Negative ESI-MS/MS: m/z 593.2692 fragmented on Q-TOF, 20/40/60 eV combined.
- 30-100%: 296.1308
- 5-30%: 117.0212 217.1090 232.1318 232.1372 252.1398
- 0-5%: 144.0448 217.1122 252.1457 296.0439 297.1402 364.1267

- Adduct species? [2M-H]-
- Composition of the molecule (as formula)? C15H20FNO4
- Assign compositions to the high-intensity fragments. 296.1308 C15H19FNO4-
- Translate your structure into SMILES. C(=O)(NCC(OC)C(C)(C)C)c1ccc(C(=O)O)cc1F
